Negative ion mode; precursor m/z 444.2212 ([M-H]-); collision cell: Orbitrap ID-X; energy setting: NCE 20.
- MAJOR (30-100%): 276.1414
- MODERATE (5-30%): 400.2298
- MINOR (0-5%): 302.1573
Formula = C25H35NO4S
Smiles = CC1CCC(C(=O)N(c2cc(C#CC(C)(C)C)sc2C(=O)O)C2CCC(O)CC2)CC1
Name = Lomibuvir
